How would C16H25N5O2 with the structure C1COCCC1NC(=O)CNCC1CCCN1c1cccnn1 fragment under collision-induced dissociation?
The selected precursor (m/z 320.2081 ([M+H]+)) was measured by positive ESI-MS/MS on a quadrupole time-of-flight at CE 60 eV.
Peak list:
high: 120.0562 [C6H6N3+] 134.0719 [C7H8N3+] 162.1032 [C9H12N3+]
mid: 81.0452 [C4H5N2+] 96.0561 [C4H6N3+] 107.0607 [C6H7N2+] 108.0561 [C5H6N3+] 133.0638
